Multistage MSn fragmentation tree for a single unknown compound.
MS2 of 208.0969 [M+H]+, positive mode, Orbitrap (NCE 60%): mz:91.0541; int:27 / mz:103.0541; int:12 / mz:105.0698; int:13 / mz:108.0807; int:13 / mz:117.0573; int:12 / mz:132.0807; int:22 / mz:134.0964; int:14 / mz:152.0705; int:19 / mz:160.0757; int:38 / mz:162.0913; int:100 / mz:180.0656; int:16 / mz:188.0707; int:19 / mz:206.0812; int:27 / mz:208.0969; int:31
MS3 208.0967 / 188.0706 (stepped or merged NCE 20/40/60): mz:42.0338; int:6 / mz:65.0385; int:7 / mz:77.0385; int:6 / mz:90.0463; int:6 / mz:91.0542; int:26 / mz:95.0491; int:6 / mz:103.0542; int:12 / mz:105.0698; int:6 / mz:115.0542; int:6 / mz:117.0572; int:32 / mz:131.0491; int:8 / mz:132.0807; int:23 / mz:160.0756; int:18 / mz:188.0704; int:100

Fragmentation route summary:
C11H14NO3+, minus H4O gives C11H10NO2+
1. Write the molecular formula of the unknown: C11H13NO3
2. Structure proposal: Cn1cc(C(=O)O)c2c(c1=O)CCCC2
3. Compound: 2-methyl-1-oxo-1,2,5,6,7,8-hexahydroisoquinoline-4-carboxylic acid
